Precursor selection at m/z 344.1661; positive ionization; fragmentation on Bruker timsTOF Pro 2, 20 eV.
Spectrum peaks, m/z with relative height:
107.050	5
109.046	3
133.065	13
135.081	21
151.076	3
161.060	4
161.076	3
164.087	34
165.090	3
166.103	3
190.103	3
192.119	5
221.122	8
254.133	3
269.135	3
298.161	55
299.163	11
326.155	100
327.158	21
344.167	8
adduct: [M+H]+
formula: C20H22FNO3
smiles: CC(Oc1cccc(CO)c1)C(=O)N1CC(Cc2ccccc2F)C1
